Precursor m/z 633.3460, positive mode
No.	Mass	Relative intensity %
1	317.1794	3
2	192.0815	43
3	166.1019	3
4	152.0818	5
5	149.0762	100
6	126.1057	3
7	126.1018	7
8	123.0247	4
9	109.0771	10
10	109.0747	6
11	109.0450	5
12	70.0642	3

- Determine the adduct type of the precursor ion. [2M+H]+
- Molecular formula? C17H21FN4O
- Inferred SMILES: Cn1cc(CCNC(=O)N2CCCC2c2ccc(F)cc2)cn1
- MS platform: Bruker timsTOF Pro 2
- Which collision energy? 60 eV
- Collision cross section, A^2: 243.5
